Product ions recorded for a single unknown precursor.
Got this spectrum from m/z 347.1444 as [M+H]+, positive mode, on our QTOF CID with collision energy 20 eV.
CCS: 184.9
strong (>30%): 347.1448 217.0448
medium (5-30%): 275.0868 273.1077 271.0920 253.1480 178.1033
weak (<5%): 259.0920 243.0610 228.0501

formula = C15H23FN2O4S
groups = methoxy, aniline nitrogen, sulfonamide, benzene ring, morpholine, aryl fluoride
smiles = C1N(c2ccc(S(=O)(=O)NC)cc2F)CC(COC)OC1(C)C
